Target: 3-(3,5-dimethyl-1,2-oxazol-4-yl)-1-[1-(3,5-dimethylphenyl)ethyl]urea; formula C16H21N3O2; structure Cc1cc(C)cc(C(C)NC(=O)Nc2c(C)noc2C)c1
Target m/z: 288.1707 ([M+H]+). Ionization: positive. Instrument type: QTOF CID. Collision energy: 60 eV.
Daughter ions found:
(77.040,26%)[C6H5+]  (79.056,14%)  (91.055,83%)[C7H7+]  (93.071,5%)[C7H9+]  (103.055,17%)[C8H7+]  (105.071,100%)[C8H9+]  (107.086,3%)[C8H11+]  (115.055,67%)[C9H7+]  (116.063,18%)[C9H8+]  (117.071,62%)[C9H9+]  (118.078,41%)[C9H10+]  (129.070,6%)[C10H9+]  (131.086,40%)[C10H11+]  (133.102,46%)[C10H13+]
